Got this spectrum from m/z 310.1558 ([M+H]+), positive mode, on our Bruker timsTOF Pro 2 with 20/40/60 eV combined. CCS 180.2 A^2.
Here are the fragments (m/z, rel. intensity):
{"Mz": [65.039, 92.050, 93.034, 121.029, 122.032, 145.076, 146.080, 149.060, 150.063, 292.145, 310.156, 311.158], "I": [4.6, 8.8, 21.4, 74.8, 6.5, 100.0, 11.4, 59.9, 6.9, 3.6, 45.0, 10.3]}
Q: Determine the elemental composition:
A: C18H19N3O2
Q: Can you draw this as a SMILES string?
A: CCOc1ccc(C(=O)NCCc2nc3ccccc3[nH]2)cc1
Q: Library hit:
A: N-[2-(1H-1,3-benzodiazol-2-yl)ethyl]-4-ethoxybenzamide
